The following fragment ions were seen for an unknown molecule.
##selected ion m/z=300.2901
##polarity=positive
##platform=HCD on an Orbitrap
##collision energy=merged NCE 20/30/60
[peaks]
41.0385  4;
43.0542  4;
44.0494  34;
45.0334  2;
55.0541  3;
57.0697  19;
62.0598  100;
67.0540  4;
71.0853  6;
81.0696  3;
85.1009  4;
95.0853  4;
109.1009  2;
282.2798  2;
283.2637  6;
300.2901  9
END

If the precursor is [M+H]+, then M = 300.2901 - 1.0073 = 299.2828 Da.
There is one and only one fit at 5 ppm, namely C18H37NO2 (error +1.3 ppm, RDBE 1).
The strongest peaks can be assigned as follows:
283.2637 C18H35O2+, loss of ammonia (H3N)
71.0853 C5H11+, loss of C13H27NO2
62.0598 C2H8NO+, loss of C16H30O
57.0697 C4H9+, loss of C14H29NO2; butyl cation
44.0494 C2H6N+, loss of C16H32O2
Substructures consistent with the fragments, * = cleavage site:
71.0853 *CCCCC
62.0598 *NCCO
57.0697 *CCCC
Classification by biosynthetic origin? Fatty acids / Fatty amides
Name: Palmitoylethanolamide; Formula: C18H37NO2; SMILES: CCCCCCCCCCCCCCCC(=O)NCCO
